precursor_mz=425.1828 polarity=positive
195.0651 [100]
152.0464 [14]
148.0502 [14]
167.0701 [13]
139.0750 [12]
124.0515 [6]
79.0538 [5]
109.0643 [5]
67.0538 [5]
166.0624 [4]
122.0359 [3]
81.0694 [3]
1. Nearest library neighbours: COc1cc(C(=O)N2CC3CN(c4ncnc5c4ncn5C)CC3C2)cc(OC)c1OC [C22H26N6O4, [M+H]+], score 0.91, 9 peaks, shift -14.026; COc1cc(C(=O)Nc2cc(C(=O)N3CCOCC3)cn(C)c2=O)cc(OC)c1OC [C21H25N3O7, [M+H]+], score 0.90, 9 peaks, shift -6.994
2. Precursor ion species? [M+H]+
3. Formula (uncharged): C22H24N4O5
4. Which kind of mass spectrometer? Orbitrap ID-X
5. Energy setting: 60% (normalized)
